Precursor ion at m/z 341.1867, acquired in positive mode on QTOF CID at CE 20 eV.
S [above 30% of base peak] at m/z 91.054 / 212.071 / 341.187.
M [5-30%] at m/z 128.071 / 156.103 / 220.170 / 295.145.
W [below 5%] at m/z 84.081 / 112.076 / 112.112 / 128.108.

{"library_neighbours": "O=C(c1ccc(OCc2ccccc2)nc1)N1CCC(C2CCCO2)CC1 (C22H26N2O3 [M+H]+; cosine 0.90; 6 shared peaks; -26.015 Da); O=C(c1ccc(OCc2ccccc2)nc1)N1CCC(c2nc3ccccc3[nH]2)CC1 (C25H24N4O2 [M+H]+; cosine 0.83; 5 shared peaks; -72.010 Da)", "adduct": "[M+H]+", "neutral_mass": "340.1787", "candidate_formulas": "C20H24N2O3 (+2.1 ppm), C16H28F3O2P (+4.5 ppm), C12H29ClN6OS (-5.2 ppm), C15H24F4N2O2 (+6.0 ppm), C14H29ClN2O5 (+8.6 ppm); 41 CHNOPSFCl formulas within 10 ppm", "formula": "C20H24N2O3", "fragments": "295.145 C18H19N2O2+, 212.071 C13H10NO2+, 156.103 C8H14NO2+, 128.071 C6H10NO2+, 91.054 C7H7+", "groups": "amide; benzene ring; pyridine; piperidine", "smiles": "c1nc(OCc2ccccc2)ccc1C(=O)N1CCCC(OCC)C1"}
